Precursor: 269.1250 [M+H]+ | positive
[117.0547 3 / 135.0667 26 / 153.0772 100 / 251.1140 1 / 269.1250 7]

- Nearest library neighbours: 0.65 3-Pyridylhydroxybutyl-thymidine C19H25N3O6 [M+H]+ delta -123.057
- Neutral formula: C11H16N4O4
- Mass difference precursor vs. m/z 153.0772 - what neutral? C5H8O3
- What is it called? pentostatin
- Which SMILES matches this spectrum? OCC1OC(n2cnc3c2NC=NCC3O)CC1O
- MS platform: Orbitrap ID-X
- CE: 20% (normalized)
